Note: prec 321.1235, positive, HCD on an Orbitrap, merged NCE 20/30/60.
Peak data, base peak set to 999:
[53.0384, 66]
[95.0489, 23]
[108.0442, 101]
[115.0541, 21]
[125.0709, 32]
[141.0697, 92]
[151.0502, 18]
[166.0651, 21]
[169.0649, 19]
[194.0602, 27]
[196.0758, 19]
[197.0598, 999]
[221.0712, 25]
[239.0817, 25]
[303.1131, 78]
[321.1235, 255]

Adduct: [M+H]+. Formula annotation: C19H16N2O3. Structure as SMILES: Cc1ccc(C=NNC(=O)c2ccccc2Oc2ccccc2)o1.
